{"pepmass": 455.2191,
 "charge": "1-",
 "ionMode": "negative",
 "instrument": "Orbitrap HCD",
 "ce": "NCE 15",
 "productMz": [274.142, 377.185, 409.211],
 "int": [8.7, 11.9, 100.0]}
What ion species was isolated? [M+HCOO]-
Provide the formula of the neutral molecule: C24H30N2O4
Assign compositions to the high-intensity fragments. 409.211 C24H29N2O4-
NEUTRAL_LOSSES: CH2O2 (formic acid from the adduct) to 409.211
Hydrogen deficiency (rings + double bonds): 11
Molecular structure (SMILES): c1ccccc1CC(NC(=O)c1ccc(C)cc1)C(=O)NC(CC(C)C)C(=O)OC
